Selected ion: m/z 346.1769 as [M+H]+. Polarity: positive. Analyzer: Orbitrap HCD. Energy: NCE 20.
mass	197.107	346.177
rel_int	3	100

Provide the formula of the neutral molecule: C19H19N7
Compound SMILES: Cc1cc(N2CCC(c3ccc4cccnc4n3)CC2)n2ncnc2n1
